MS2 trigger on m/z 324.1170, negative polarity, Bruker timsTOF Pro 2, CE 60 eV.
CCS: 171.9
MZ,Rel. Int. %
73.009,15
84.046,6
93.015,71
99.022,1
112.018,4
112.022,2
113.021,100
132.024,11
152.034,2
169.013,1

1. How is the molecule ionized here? [M-H]-
2. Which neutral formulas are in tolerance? C15H17F2N3O3 (+1.5 ppm), C12H18F3N3O4 (-2.0 ppm), C10H21ClFN7S (-2.8 ppm), C12H21ClF5NO (+3.4 ppm), C11H21F5NO2P (+3.9 ppm); 46 CHNOPSFCl formulas within 10 ppm
3. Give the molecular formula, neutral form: C15H17F2N3O3
4. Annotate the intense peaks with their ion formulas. 132.024 C8H3FN-, 113.021 C6H3F2-, 93.015 C6H2F-
5. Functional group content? amide; lactam; benzene ring; aryl fluoride
6. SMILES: CN1CCN(C(=O)CNC(=O)c2ccc(F)c(F)c2)CCC1=O
